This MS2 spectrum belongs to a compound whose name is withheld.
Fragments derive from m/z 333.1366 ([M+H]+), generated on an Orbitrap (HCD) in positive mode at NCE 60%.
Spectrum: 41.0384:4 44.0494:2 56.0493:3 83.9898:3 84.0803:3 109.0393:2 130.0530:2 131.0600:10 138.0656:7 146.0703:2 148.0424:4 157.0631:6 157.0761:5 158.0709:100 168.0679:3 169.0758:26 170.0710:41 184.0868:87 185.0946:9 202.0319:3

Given [M+H]+, one obtains M = 333.1366 - 1.0073 = 332.1293 Da.
Mass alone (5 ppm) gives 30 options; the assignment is C16H20N4O2S, error -4.1 ppm, RDBE 9.
Fragment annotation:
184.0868 C11H10N3+, loss of C5H11NO2S
170.0710 C10H8N3+, loss of C6H13NO2S
169.0758 C11H9N2+, loss of C5H12N2O2S
158.0709 C9H8N3+, loss of C7H13NO2S
131.0600 C8H7N2+, loss of C8H14N2O2S
Each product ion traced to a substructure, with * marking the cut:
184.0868 *C1CN(c2ncnc3ccccc23)C1
170.0710 *CN(C*)c1ncnc2ccccc12
131.0600 *c1ncnc2ccccc12
Correct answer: CN(CC1CN(c2ncnc3ccccc23)C1)S(=O)(=O)C1CC1 with formula C16H20N4O2S
